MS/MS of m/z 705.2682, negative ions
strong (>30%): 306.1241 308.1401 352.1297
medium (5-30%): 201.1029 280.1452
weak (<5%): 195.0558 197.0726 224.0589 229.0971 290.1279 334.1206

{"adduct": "[2M-H]-", "formula": "C19H19N3O4", "smiles": "O=C(Nc1cccc(C(=O)N2CCCCC2C(=O)O)c1)c1cccnc1", "instrument": "Bruker timsTOF Pro 2", "collision_energy": "60 eV", "ccs": "248.9"}
